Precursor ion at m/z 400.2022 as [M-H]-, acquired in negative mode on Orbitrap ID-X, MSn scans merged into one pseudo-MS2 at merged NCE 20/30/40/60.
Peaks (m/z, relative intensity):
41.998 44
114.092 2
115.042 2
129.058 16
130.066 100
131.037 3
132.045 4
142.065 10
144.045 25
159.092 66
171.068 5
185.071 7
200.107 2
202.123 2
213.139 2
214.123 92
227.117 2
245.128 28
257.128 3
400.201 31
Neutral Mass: 401.2103
Precursor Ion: C25H26N3O2-
Fragments: 245.128 C14H17N2O2-; 214.123 C14H16NO-; 159.092 C10H11N2-; 130.066 C9H8N-; 41.998 CNO-
Diagnostic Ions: 41.998 = cyanate
Formula: C25H27N3O2
Rdbe: 14
Class: Organic acids and derivatives > Carboxylic acids and derivatives > Amino acids, peptides, and analogues
Groups: amide; lactam; benzene ring; indole
Smiles: CC(C)CC(C(=O)N1CCc2[nH]c3ccccc3c2C1)N1Cc2ccccc2C1=O
